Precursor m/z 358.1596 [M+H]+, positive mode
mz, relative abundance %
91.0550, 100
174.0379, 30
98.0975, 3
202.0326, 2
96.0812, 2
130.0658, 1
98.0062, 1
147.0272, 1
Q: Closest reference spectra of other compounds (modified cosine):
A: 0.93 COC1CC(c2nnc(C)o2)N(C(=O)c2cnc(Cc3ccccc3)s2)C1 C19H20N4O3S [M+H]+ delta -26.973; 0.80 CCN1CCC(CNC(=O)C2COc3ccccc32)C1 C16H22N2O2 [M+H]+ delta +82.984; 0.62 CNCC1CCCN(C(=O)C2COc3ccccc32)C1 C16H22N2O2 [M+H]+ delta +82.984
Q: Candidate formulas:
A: C16H21F6NO (-1.1 ppm), C24H20FNO (-1.6 ppm), C19H23N3O2S (+3.4 ppm), C16H27ClF3NS (+5.2 ppm); 63 CHNOPSFCl formulas within 10 ppm
Q: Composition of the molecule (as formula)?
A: C19H23N3O2S
Q: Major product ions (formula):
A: 174.0379 C10H8NS+; 98.0975 C6H12N+; 91.0550 C7H7+
Q: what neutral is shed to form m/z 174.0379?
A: C9H16N2O2
Q: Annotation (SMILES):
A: CC(=O)NCC1CCN(C(=O)c2cnc(Cc3ccccc3)s2)CC1
Q: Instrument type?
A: Bruker timsTOF Pro 2
Q: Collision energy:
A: 60 eV
Q: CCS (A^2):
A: 187.5
